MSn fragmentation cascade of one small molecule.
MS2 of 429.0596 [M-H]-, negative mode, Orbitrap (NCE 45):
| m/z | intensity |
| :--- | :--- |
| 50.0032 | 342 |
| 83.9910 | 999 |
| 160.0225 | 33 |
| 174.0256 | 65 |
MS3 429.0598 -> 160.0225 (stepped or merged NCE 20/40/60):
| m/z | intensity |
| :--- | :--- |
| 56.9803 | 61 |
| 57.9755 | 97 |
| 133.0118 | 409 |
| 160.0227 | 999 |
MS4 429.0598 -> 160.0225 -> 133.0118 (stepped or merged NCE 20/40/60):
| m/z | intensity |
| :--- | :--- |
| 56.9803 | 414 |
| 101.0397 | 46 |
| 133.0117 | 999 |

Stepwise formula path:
C21H13N6OS2- -(C12H7N5OS)-> C9H6NS- -(CHN)-> C8H5S-
Question: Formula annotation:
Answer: C21H14N6OS2
Question: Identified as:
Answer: BTSA1
Question: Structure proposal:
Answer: O=c1c(N=Nc2nccs2)c(-c2ccccc2)[nH]n1-c1nc(-c2ccccc2)cs1
